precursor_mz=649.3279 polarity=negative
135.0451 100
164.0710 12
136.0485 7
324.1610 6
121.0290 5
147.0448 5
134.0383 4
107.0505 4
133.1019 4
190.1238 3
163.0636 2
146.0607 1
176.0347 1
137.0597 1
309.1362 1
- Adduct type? [2M-H]-
- Best-fit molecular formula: C20H23NO3
- Note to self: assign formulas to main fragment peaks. 324.1610 C20H22NO3-, 164.0710 C9H10NO2-, 135.0451 C8H7O2-
- Functional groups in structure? amide, phenol, benzene ring
- Structural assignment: CCCC(C(=O)N1CCOc2ccc(O)cc2C1)c1ccccc1
- Instrument: Bruker timsTOF Pro 2
- Collision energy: 60 eV
- Collision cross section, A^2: 253.5
